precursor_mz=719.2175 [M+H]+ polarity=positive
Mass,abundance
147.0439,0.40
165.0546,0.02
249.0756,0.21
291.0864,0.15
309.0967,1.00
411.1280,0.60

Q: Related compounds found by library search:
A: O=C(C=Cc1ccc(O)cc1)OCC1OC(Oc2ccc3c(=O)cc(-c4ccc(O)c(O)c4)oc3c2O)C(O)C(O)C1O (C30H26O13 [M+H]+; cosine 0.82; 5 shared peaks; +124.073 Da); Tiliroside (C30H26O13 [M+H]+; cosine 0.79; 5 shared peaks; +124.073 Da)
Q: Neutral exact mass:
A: 718.2109
Q: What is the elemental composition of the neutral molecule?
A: C34H38O17
Q: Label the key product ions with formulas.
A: 411.1280 C19H23O10+; 309.0967 C15H17O7+; 291.0864 C15H15O6+; 249.0756 C13H13O5+; 147.0439 C9H7O2+
Q: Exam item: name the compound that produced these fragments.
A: Aloenin B
Q: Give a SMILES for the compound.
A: COc1cc(-c2c(C)cc(OC3OC(CO)C(O)C(O)C3O)cc2OC2OC(CO)C(O)C(O)C2OC(=O)C=Cc2ccc(O)cc2)oc(=O)c1
Q: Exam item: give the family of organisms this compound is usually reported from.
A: Asphodelaceae
Q: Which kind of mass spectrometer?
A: Orbitrap ID-X
Q: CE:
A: NCE 15%
